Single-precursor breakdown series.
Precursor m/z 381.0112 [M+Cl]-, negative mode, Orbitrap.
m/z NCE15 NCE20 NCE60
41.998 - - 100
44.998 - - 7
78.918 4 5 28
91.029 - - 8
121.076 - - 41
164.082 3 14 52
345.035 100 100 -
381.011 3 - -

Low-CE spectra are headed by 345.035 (C15H14BrN4O-); high-CE spectra are headed by 41.998 (CNO-).
fragments	345.035 C15H14BrN4O-, 41.998 CNO-
formula	C15H15BrN4O
name	N'-(4-bromobenzylidene)-4,5,6,7-tetrahydro-1H-indazole-3-carbohydrazide
smiles	O=C(NN=Cc1ccc(Br)cc1)c1n[nH]c2c1CCCC2
